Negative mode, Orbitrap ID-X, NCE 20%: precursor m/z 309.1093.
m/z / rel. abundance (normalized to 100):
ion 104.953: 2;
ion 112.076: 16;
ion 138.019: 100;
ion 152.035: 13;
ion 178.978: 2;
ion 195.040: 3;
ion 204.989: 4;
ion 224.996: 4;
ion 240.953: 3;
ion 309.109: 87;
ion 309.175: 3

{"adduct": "[M-H]-", "neutral_mass": "310.1165", "precursor_ion": "C14H17N2O6-", "fragments": "152.035 C7H6NO3-; 138.019 C6H4NO3-; 112.076 C6H10NO-", "formula": "C14H18N2O6", "rdbe": "7", "groups": "carboxylic acid, amide, nitro, benzene ring", "smiles": "CC(C)(CCC(=O)O)NC(=O)COc1ccc([N+](=O)[O-])cc1"}
